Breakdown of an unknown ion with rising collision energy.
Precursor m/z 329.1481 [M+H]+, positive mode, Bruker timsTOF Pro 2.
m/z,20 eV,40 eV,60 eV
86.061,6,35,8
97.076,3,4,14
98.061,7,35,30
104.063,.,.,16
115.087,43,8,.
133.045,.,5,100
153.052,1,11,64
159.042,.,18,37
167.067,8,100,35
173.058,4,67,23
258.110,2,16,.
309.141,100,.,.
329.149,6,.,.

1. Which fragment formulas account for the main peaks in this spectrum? 309.141 C16H19F2N2O2+; 159.042 C8H6F3+; 115.087 C5H11N2O+; 98.061 C5H8NO+; 97.076 C5H9N2+; 86.061 C4H8NO+
2. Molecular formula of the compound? C16H19F3N2O2
3. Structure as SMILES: O=C1CCN(C(=O)CC(C)c2ccc(C(F)(F)F)cc2)CCN1
4. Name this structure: 1-{3-[4-(trifluoromethyl)phenyl]butanoyl}-1,4-diazepan-5-one
